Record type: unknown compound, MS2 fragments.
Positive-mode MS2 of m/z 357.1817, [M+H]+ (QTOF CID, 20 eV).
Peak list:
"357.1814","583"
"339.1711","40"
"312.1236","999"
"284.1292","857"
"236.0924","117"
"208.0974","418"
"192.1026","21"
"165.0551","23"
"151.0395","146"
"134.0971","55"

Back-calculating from [M+H]+, 357.1817 - 1.0073 yields a neutral mass of 356.1744 Da.
10 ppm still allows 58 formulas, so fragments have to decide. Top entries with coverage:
C15H27F3N2O2S -0.3 ppm, 97%
C13H24N8O2S +0.4 ppm, 99%
C20H24N2O4 +2.3 ppm, 100%
C18H26F2N2OS +2.9 ppm, 99%
C15H25ClN6O2 +4.7 ppm, 96%
C20H24N2O4 is favoured by the fragmentation data (+2.3 ppm; RDBE 10).
Subformula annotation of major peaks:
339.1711 C20H23N2O3+, loss of water (H2O)
312.1236 C18H18NO4+, loss of dimethylamine or ethylamine (C2H7N)
284.1292 C17H18NO3+, loss of C3H7NO
236.0924 C12H14NO4+, loss of C8H11N
208.0974 C11H14NO3+, loss of C9H11NO
151.0395 C8H7O3+, loss of C12H18N2O
134.0971 C9H12N+, loss of C11H13NO4
Everything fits CCc1ccc(NC(=O)COc2c(OC)cccc2C(=O)N(C)C)cc1, a C20H24N2O4 molecule.
